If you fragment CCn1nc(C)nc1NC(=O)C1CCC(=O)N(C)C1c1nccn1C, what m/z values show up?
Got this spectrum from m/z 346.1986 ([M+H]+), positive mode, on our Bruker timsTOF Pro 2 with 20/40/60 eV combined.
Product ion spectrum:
- major [>30%]: 125.047 [C4H5N4O+]	153.078 [C6H9N4O+]	163.088 [C9H11N2O+]	194.130 [C10H16N3O+]	220.109 [C11H14N3O2+]	346.199 [C16H24N7O2+]
- moderate [5-30%]: 83.061 [C4H7N2+]	121.077 [C7H9N2+]	124.088 [C6H10N3+]	133.077 [C8H9N2+]	135.093 [C8H11N2+]	138.056 [C7H8NO2+]	161.072 [C9H9N2O+]	189.067 [C10H9N2O2+]	264.146 [C12H18N5O2+]	315.157 [C15H19N6O2+]
- minor [<5%]: 82.041 [C3H4N3+]	95.061 [C5H7N2+]	127.098 [C5H11N4+]	233.104 [C11H13N4O2+]
CCS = 185.5
